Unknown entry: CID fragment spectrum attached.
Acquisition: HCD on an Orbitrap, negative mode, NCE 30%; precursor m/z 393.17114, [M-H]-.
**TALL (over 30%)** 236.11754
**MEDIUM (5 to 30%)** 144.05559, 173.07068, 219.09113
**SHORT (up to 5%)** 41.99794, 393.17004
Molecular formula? C25H22N4O. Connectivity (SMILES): O=C(Cn1ccc2ccccc21)NC(Cc1ccccc1)c1nc2ccccc2[nH]1.
